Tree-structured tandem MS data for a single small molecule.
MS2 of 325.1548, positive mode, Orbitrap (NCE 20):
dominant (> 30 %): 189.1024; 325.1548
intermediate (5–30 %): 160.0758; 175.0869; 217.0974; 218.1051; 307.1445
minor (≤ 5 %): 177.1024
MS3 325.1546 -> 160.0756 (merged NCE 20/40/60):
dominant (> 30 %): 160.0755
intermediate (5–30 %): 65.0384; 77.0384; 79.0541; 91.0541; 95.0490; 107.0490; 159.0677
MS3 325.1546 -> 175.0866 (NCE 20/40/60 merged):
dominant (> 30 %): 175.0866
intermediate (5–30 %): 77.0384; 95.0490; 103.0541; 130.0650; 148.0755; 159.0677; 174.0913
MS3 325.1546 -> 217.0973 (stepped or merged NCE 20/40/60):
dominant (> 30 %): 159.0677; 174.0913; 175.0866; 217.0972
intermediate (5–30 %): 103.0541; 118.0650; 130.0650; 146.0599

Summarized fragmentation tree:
C19H21N2O3+ -(C9H11NO2)-> C10H10NO+
C19H21N2O3+ -(C9H10O2)-> C10H11N2O+
C19H21N2O3+ -(C7H8O)-> C12H13N2O2+
adduct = [M+H]+
formula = C19H20N2O3
smiles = Cc1ccc(OCC(=O)NN=C2CCOc3c(C)cccc32)cc1
